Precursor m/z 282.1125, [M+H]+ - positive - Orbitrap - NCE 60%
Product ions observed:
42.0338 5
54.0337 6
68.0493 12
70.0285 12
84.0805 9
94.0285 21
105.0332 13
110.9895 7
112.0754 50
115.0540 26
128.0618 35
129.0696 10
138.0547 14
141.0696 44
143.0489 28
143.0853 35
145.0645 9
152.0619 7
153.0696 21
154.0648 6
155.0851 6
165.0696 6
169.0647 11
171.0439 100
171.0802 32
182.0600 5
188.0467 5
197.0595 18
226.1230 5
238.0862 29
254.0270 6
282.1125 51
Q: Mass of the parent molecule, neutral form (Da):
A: 281.1052
Q: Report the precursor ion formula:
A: C17H16NO3+
Q: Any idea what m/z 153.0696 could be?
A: C12H9+
Q: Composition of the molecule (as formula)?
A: C17H15NO3
Q: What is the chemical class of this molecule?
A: Organoheterocyclic compounds > Naphthopyrans > Naphthopyranones
Q: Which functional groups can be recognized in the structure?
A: benzene ring, morpholine
Q: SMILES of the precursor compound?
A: O=c1cc(N2CCOCC2)oc2c1ccc1ccccc12
